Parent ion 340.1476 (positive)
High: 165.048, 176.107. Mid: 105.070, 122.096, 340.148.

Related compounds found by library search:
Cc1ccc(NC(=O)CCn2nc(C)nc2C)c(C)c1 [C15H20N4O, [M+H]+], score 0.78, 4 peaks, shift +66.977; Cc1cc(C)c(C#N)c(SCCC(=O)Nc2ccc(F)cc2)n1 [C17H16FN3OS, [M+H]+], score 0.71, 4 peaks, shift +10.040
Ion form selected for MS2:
[M+H]+
Neutral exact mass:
339.1405
Determine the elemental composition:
C19H21N3OS
SMILES:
Cc1cc(C)c(C#N)c(SCCC(=O)NCCc2ccccc2)n1
Which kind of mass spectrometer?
Orbitrap ID-X
Which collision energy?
20% (normalized)
